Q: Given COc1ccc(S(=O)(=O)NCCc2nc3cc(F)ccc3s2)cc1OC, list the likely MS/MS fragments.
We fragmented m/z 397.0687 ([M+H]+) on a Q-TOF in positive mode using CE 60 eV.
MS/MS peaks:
65.039; 70 / 66.047; 204 / 77.039; 999 = C6H5+ / 79.055; 288 = C6H7+ / 92.026; 171 = C6H4O+ / 94.042; 522 = C6H6O+ / 107.013; 123 / 109.065; 236 = C7H9O+ / 110.037; 174 / 121.029; 182 = C7H5O2+ / 122.037; 415 / 125.060; 304 = C7H9O2+ / 127.002; 298 / 135.045; 64 / 137.060; 505 / 153.055; 292 / 166.013; 111 = C8H5FNS+ / 167.020; 136 / 168.028; 262 = C8H7FNS+ / 180.028; 431 = C9H7FNS+
Ion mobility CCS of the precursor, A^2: 191.3
